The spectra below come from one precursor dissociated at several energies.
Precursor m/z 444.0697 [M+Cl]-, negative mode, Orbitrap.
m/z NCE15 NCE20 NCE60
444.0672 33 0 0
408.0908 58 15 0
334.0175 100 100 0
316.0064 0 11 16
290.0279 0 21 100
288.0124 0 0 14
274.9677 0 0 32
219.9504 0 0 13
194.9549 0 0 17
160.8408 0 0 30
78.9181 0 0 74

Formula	C18H24BrN3O3
Smiles	CC(C)(C)OC(=O)N1C2CCC(C2)C1C(=O)Nc1ccc(Br)cc1N
